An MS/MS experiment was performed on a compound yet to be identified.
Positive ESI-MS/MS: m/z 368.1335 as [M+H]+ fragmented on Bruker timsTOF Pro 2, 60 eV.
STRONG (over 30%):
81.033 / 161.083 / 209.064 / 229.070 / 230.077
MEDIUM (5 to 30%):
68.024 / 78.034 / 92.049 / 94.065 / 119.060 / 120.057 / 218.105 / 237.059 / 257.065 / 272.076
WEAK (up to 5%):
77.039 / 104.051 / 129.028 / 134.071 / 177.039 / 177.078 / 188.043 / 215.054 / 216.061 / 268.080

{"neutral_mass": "367.1256", "formula": "C16H16F3N5O2", "rdbe": "10", "groups": "amide, furan, pyrimidine, trifluoromethyl", "smiles": "Cc1nc2nc(C(F)(F)F)nn2c(C)c1CC(=O)N(C)Cc1ccco1"}
